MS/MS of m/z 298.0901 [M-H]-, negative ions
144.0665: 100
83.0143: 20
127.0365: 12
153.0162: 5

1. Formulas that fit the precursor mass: C14H15F2NO4 (+1.5 ppm), C9H19ClFN5OS (-3.0 ppm), C9H15F6NO3 (+5.9 ppm), C8H18ClN5O5 (-7.6 ppm), C7H18FN7OS2 (-8.2 ppm); 39 CHNOPSFCl formulas within 10 ppm
2. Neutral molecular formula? C14H15F2NO4
3. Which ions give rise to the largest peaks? 144.0665 C6H10NO3-, 127.0365 C7H5F2-, 83.0143 C4H3O2-
4. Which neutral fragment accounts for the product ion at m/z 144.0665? C8H4F2O
5. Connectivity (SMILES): O=C(O)CC1COCCN1C(=O)Cc1ccc(F)c(F)c1
6. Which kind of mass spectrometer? Bruker timsTOF Pro 2
7. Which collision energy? 40 eV
8. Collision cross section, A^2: 169.2
